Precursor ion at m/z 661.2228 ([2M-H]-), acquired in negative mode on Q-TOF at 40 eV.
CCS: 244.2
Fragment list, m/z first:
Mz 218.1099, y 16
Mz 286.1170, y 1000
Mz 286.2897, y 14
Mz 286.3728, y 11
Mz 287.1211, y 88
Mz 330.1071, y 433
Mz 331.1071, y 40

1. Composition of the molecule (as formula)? C14H16F3N3O3
2. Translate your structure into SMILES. OC(=O)c1cnc(C(=O)NC(C2CCCCC2)C(F)(F)F)cn1
